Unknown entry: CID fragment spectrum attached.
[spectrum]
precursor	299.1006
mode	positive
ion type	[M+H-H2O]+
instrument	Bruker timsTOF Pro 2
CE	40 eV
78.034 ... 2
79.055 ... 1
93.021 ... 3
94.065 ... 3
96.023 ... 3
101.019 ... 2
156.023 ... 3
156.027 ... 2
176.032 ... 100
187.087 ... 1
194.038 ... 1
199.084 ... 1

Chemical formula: C14H15F3N2O3. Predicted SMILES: O(CC(F)(F)F)c1ccc(C(=O)N2CC(O)C3(CC3)C2)nc1.
